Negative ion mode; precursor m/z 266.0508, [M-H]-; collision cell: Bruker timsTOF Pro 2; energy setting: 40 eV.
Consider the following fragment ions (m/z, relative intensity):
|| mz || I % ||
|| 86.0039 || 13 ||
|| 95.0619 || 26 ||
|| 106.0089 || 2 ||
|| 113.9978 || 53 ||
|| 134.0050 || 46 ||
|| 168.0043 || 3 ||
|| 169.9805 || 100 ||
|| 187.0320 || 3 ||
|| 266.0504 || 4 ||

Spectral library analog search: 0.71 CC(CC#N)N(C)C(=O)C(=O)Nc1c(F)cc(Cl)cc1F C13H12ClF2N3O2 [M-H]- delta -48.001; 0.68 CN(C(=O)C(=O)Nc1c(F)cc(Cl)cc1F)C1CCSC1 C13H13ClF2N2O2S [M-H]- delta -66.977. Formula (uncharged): C12H11ClFN3O. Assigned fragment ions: 134.0050 C7HFNO-; 95.0619 C5H7N2-; 86.0039 C6N-. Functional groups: amide; benzene ring; pyrazole; aryl fluoride; aryl chloride. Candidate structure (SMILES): N(C(=O)c1cc(C)nn1C)c1ccc(F)c(Cl)c1.
